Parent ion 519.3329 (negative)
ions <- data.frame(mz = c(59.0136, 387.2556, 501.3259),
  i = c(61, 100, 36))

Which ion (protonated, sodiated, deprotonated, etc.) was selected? [M-H]-. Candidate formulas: C30H48O7 (+0.3 ppm), C31H52O2S2 (-1.3 ppm), C26H47F3N4OS (-4.0 ppm), C28H45FN4O4 (-4.4 ppm); 51 CHNOPSFCl formulas within 5 ppm. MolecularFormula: C30H48O7. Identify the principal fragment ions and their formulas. 387.2556 C24H35O4-, 59.0136 C2H3O2-. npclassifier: Terpenoids / Triterpenoids / Cucurbitane triterpenoids. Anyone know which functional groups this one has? ketone, alcohol, steroid-type tetracycle. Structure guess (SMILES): CC(C)(O)CCC(=O)C(C)(O)C1C(O)CC2(C)C3CC=C4C(CC(O)C(O)C4(C)C)C3(C)C(=O)CC12C. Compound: Cucurbitacin IIb. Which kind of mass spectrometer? Orbitrap ID-X. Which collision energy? NCE 30.
